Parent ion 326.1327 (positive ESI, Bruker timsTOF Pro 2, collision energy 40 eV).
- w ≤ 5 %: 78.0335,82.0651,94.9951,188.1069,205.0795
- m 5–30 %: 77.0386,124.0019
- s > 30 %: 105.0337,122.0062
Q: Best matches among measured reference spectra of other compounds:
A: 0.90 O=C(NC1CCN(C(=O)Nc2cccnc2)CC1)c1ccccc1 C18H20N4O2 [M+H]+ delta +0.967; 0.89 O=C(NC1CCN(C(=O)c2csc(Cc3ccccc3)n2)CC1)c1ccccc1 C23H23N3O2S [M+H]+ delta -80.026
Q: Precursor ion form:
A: [M+H]+
Q: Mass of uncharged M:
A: 325.1249
Q: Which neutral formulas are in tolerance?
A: C18H19N3OS (+1.7 ppm), C13H14F3N7 (-2.6 ppm), C14H19N3O6 (-6.0 ppm); 46 CHNOPSFCl formulas within 10 ppm
Q: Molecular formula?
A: C18H19N3OS
Q: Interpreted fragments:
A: 122.0062 C6H4NS+, 105.0337 C7H5O+, 77.0386 C6H5+
Q: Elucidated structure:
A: N#Cc1csc(CN2CCC(NC(=O)c3ccccc3)CC2)c1
